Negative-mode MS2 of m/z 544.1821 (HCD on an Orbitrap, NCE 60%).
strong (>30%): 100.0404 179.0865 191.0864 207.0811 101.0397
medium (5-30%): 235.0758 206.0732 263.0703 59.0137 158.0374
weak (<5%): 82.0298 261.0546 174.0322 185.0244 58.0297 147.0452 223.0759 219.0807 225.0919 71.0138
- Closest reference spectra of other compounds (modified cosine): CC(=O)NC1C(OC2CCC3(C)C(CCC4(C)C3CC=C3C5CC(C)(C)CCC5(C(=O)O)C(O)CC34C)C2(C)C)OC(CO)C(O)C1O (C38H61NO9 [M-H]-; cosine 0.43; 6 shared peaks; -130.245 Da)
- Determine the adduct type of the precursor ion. [M+HCOO]-
- MolecularFormula: C26H29NO9
- Characteristic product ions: 59.0137 = acetate or sugar cross-ring ion
- Chemical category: Organooxygen compounds / Carbohydrates and carbohydrate conjugates
- Key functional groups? lactone, amide, alcohol, methoxy, glycoside, benzene ring
- Suggested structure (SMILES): COCC1OC(OC2OC(=O)C(C(O)c3ccccc3)=C2c2ccccc2)C(NC(C)=O)C(O)C1O
